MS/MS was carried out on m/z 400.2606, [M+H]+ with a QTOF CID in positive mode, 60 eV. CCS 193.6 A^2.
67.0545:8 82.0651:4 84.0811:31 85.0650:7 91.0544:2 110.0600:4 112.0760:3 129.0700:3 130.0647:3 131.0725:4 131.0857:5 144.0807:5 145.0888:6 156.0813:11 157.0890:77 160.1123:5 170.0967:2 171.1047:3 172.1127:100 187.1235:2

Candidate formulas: C23H33N3O3 (+2.8 ppm), C21H35F2N3S (+3.4 ppm), C16H38N3O6P (+8.8 ppm); 44 CHNOPSFCl formulas within 10 ppm
From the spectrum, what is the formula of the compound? C23H33N3O3
State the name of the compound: N-[2-(1,6-dimethyl-1H-indol-3-yl)ethyl]-4-[(oxolan-2-yl)methoxy]piperidine-1-carboxamide
Proposed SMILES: Cc1ccc2c(CCNC(=O)N3CCC(OCC4CCCO4)CC3)cn(C)c2c1
